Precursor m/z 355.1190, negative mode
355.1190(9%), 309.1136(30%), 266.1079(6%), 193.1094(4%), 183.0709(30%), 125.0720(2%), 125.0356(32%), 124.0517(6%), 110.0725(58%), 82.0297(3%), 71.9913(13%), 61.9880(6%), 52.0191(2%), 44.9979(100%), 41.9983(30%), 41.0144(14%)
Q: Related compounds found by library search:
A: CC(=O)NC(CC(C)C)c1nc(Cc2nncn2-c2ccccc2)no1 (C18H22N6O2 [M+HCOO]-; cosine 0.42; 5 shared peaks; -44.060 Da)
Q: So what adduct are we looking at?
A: [M+HCOO]-
Q: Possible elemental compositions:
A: C19H18O4 (+0.9 ppm), C12H18N6O2S (-1.3 ppm), C10H12F2N10 (-2.1 ppm), C9H16F2N6O4 (+2.2 ppm), C14H19ClN4O2 (+3.7 ppm); 19 CHNOPSFCl formulas within 5 ppm
Q: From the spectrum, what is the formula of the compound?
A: C12H18N6O2S
Q: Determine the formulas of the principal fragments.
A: 309.1136 C12H17N6O2S-, 266.1079 C11H16N5OS-, 183.0709 C7H11N4S-, 125.0356 C5H5N2O2-, 124.0517 C5H6N3O-, 110.0725 C5H8N3-, 41.9983 CNO-, 41.0144 CHN2-
Q: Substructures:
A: amide, urea, piperazine
Q: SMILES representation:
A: Cc1nsc(N2CCN(C(=O)C3(NC(N)=O)CC3)CC2)n1
Q: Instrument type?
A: Orbitrap ID-X, MSn scans merged into one pseudo-MS2
Q: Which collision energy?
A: NCE 15/20/40/60 merged
